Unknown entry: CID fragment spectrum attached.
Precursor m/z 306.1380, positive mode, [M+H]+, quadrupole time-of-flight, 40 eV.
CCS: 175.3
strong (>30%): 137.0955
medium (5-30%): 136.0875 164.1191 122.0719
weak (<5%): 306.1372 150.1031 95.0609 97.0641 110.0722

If [M+H]+ is correct, the neutral compound is 306.1380 - 1.0073 = 305.1307 Da.
Taking C16H20ClN3O from the 27 candidates at 10 ppm (+4.0 ppm error, RDBE 8).
Identify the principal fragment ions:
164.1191 C9H14N3+, loss of C7H7ClO
150.1031 C8H12N3+, loss of C8H9ClO
137.0955 C9H13O+, loss of C7H8ClN3
136.0875 C7H10N3+, loss of C9H11ClO
122.0719 C6H8N3+, loss of C10H13ClO
Structural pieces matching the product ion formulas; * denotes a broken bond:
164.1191 *CCCc1nnc2n1CCCC2
150.1031 *CCc1nnc2n1CCCC2
137.0955 *CCOc1ccc(*)cc1C
136.0875 *Cc1nnc2n1CCCC2
Conclusion: 3-[3-(4-chloro-2-methylphenoxy)propyl]-5H,6H,7H,8H-[1,2,4]triazolo[4,3-a]pyridine, C16H20ClN3O, Cc1cc(Cl)ccc1OCCCc1nnc2n1CCCC2.
